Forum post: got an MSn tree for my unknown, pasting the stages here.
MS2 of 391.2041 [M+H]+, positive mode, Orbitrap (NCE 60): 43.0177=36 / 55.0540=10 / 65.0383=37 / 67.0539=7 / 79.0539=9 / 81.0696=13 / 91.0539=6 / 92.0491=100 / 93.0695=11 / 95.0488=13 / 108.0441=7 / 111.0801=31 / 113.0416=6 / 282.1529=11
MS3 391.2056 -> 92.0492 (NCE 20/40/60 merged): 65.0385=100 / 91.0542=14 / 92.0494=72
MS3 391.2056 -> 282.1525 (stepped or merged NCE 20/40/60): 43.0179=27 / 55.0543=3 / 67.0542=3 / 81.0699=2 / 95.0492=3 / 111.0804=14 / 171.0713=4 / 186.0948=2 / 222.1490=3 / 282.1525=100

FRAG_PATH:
C21H31N2O3S+ -(C15H25NO3S)-> C6H6N+
C21H31N2O3S+ -(C6H7NO)-> C15H24NO2S+
formula: C21H30N2O3S
smiles: CC12CC(CN3CCOC4(CCS(=O)(=Nc5ccccc5)CC4)C3)(CO1)C2
